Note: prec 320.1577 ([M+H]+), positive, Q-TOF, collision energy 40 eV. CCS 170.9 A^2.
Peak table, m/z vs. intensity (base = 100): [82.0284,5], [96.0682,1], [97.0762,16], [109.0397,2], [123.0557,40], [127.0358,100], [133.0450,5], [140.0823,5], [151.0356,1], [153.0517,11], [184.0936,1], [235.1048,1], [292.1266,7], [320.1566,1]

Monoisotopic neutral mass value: 319.1496. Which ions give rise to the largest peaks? 127.0358 C7H5F2+, 123.0557 C6H7N2O+, 97.0762 C5H9N2+. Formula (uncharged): C17H19F2N3O. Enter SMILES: Cc1nn(C)cc1C(=O)NCC1(c2c(F)cccc2F)CCC1.
